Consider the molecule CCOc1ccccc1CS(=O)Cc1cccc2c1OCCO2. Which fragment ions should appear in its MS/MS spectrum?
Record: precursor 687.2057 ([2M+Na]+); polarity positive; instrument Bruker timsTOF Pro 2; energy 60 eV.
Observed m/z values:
    206.038   1.00
    208.029   0.03
    220.015   0.78
    221.024   0.03
    222.013   0.06
    223.018   0.03
    355.098   0.20
Collision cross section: 247.0
